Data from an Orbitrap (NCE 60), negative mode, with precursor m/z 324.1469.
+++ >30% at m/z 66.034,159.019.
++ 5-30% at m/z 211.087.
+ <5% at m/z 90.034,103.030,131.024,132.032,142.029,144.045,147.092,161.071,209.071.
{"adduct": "[M-H]-", "candidate_formulas": "C17H19N5O2 (+0.9 ppm), C12H22F3N5S (-1.9 ppm), C9H23N7O4S (+2.9 ppm); 15 CHNOPSFCl formulas within 5 ppm", "formula": "C17H19N5O2", "precursor_ion": "C17H18N5O2-", "smiles": "CC(C)n1nnc2ccc(NC(=O)CCn3cccc3)cc2c1=O"}
